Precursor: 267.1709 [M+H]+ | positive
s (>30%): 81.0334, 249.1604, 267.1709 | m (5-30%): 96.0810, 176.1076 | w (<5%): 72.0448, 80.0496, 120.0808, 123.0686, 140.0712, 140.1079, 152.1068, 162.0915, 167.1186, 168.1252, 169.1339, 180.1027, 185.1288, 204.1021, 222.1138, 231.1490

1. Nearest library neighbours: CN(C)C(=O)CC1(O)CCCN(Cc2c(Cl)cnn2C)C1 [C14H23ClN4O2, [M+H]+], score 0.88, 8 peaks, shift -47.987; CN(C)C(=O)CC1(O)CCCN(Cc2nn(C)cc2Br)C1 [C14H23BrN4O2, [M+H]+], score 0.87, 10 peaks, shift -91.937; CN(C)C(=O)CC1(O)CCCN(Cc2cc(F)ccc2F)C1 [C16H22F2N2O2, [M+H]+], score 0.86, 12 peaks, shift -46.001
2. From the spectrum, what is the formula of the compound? C14H22N2O3
3. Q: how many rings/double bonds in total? 5
4. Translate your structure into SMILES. CN(C)C(=O)CC1(O)CCCN(Cc2ccco2)C1
5. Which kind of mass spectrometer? Bruker timsTOF Pro 2
6. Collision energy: 20/40/60 eV combined
7. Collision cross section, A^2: 159.8
